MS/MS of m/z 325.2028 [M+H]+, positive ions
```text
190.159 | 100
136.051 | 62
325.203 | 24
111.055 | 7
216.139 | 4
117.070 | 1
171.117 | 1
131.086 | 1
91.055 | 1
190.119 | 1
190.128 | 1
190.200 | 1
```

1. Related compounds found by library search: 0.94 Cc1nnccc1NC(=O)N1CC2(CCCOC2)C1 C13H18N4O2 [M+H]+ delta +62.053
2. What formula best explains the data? C19H24N4O
3. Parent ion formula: C19H25N4O+
4. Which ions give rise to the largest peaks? 216.139 C14H18NO+; 190.159 C13H20N+; 136.051 C6H6N3O+; 111.055 C5H7N2O+
5. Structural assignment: c1cccc(CCC2CCN(C(=O)Nc3ccnnc3C)CC2)c1
6. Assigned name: N-(3-methylpyridazin-4-yl)-4-(2-phenylethyl)piperidine-1-carboxamide
7. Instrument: Orbitrap ID-X
8. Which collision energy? NCE 20
